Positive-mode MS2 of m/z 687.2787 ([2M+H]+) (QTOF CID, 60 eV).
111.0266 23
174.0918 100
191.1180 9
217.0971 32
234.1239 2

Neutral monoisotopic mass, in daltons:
343.1354
Provide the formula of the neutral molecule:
C18H21N3O2S
Number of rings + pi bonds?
10
Notes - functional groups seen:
lactam, urea, benzene ring, thiophene
Proposed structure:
C1CC(=O)N(c2cccc(CNC(=O)NC(C)c3cccs3)c2)C1
